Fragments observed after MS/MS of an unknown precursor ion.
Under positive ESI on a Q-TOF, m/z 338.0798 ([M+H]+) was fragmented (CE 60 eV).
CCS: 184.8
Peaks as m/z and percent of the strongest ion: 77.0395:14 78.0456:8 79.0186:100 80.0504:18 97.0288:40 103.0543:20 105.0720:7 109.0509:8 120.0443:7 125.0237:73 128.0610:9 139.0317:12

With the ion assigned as [M+H]+, the free molecule has mass 338.0798 - 1.0073 = 337.0725.
Mass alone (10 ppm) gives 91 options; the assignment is C16H16ClNO5, error +2.4 ppm, RDBE 9.
Which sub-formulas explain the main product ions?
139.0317 C8H8Cl+, loss of C8H9NO5
128.0610 C10H8+, loss of C6H9ClNO5
125.0237 C6H5O3+, loss of C10H12ClNO2
105.0720 C8H9+, loss of C8H8ClNO5
103.0543 C8H7+, loss of C8H10ClNO5
97.0288 C5H5O2+, loss of C11H12ClNO3
80.0504 C5H6N+, loss of C11H11ClO5
79.0186 C5H3O+, loss of C11H14ClNO4
77.0395 C6H5+, loss of C10H12ClNO5; phenyl
This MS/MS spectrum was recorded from Cc1cc(OCC(=O)NCc2ccc(C(=O)O)o2)cc(C)c1Cl, which has the formula C16H16ClNO5.
